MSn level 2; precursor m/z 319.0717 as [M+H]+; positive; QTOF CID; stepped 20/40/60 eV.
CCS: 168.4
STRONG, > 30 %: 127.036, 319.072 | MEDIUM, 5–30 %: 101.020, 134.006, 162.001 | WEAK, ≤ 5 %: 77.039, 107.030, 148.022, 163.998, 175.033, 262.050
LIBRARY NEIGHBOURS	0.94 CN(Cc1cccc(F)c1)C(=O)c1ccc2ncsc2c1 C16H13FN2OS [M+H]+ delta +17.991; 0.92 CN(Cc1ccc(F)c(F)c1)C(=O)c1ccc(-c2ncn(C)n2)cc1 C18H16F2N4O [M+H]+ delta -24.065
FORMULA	C16H12F2N2OS
GROUPS	amide; benzene ring; thiazole; aryl fluoride
NAME	N-[(2,6-difluorophenyl)methyl]-N-methyl-1,3-benzothiazole-6-carboxamide
SMILES	c1(C(=O)N(C)Cc2c(F)cccc2F)ccc2ncsc2c1
